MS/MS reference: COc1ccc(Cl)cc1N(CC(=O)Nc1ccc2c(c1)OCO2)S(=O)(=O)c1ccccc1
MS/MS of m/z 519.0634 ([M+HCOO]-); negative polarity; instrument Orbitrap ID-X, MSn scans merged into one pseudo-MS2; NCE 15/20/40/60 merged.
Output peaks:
63.9623 ... 9; 77.0396 ... 2; 118.0300 ... 4; 141.0011 ... 64; 216.0212 ... 12; 217.0292 ... 24; 232.0162 ... 11; 233.0240 ... 19; 247.0390 ... 5; 261.0187 ... 23; 271.0256 ... 5; 276.0414 ... 10; 280.9907 ... 14; 296.0140 ... 11; 473.0563 ... 100
